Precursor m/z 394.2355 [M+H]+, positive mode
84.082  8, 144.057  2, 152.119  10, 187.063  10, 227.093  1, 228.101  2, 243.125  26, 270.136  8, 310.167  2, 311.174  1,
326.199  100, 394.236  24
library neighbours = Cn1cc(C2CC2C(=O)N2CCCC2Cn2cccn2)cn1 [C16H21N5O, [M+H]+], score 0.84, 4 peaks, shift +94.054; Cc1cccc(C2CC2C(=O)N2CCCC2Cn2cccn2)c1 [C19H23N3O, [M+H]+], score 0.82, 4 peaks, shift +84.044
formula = C21H27N7O
fragments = 326.199 C18H24N5O+; 270.136 C14H16N5O+; 243.125 C13H15N4O+; 187.063 C9H7N4O+; 152.119 C8H14N3+; 84.082 C5H10N+
smiles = CC(C)(C)c1cc(NC(=O)N2CCCC2Cn2ccnc2)n(-c2ccccn2)n1
instrument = Bruker timsTOF Pro 2
collision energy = stepped 20/40/60 eV
ccs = 205.5
